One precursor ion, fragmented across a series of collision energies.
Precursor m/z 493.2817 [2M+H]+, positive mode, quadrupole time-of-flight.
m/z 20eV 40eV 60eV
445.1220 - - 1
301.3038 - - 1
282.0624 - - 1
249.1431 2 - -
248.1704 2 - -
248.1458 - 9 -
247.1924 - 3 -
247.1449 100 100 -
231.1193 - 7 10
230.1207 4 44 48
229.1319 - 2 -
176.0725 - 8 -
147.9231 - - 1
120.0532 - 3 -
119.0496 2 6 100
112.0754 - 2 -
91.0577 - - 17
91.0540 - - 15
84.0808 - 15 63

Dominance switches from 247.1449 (C14H19N2O2+) to 119.0496 (C8H7O+) across the collision energy range.
{"fragments": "247.1449 C14H19N2O2+, 119.0496 C8H7O+, 91.0540 C7H7+, 84.0808 C5H10N+", "formula": "C14H18N2O2", "smiles": "NC1CCN(C(=O)C2Cc3ccccc3O2)CC1", "name": "1-(2,3-dihydro-1-benzofuran-2-carbonyl)piperidin-4-amine"}
